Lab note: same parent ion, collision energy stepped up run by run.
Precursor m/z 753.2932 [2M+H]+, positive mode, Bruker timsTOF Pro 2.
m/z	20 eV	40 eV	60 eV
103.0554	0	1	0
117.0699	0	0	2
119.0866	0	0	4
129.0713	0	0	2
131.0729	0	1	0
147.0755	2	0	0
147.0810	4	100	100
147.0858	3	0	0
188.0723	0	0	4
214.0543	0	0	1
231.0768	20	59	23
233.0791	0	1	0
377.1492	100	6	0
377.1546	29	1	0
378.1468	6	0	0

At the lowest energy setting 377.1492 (C22H21N2O4+) is the base peak; at the highest, 147.0810 (C10H11O+) is.
- Formula: C22H20N2O4
- Propose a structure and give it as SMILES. Cc1cccc2c1OCCC2NC(=O)c1ccc(NC(=O)c2ccco2)cc1
- Record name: N-(4-{[(4S)-8-methyl-3,4-dihydro-2H-1-benzopyran-4-yl]carbamoyl}phenyl)furan-2-carboxamide
